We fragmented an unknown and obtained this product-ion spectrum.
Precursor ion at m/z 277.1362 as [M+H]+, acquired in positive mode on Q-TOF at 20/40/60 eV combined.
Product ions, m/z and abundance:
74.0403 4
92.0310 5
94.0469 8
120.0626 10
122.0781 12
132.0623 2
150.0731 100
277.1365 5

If [M+H]+ is correct, the neutral compound is 277.1362 - 1.0073 = 276.1289 Da.
A 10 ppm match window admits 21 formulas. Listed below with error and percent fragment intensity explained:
C12H18F2N2O3 +1.4 ppm, 100%
C10H20F4N2S +2.1 ppm, 99%
C6H19F2N6O2P +5.1 ppm, 99%
C10H15F3N6 -7.6 ppm, 100%
Equal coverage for C12H18F2N2O3 and C10H15F3N6 in the MS/MS; the formula we report is C12H18F2N2O3 (+1.4 ppm, RDBE 4).
Subformula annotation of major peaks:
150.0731 C6H10F2NO+, loss of C6H9NO2
122.0781 C5H10F2N+, loss of C7H9NO3
120.0626 C5H8F2N+, loss of C7H11NO3
94.0469 C3H6F2N+, loss of C9H13NO3
92.0310 C3H4F2N+, loss of C9H15NO3
74.0403 C3H5FN+, loss of C9H14FNO3
Structural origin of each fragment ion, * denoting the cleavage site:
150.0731 *C1COCCN1CC(F)F
94.0469 *CN(*)CC(F)F
92.0310 *CN(*)CC(F)F
Output: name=4-(2,2-difluoroethyl)-N-[(1R,5S,6R)-3-oxabicyclo[3.1.0]hexan-6-yl]morpholine-3-carboxamide; formula=C12H18F2N2O3; smiles=O=C(NC1C2COCC21)C1COCCN1CC(F)F
